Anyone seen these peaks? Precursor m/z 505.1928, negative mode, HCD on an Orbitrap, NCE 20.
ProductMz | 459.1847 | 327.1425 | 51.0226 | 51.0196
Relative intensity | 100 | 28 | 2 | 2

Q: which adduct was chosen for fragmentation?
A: [M+HCOO]-
Q: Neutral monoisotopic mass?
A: 460.1945
Q: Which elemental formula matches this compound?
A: C21H32O11
Q: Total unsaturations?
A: 6
Q: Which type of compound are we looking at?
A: Lipids and lipid-like molecules > Fatty Acyls > Fatty acyl glycosides
Q: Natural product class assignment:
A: Shikimates and Phenylpropanoids / Phenylethanoids (C6-C2)
Q: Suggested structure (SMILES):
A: C1(COC2OC(CO)C(O)C2O)OC(OC(C)CCc2ccc(O)cc2)C(O)C(O)C1O
Q: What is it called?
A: 6''-Arabinosylrhododendrin
Q: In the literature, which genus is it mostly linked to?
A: Betula
